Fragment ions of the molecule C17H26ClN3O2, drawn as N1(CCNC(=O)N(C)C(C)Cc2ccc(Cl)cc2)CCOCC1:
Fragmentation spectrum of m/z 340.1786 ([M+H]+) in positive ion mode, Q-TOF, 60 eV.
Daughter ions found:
89.039  3 [C7H5+], 101.072  7 [C4H9N2O+], 113.072  2 [C5H9N2O+], 114.092  13 [C6H12NO+], 125.016  100 [C7H6Cl+],
157.098  6 [C7H13N2O2+]
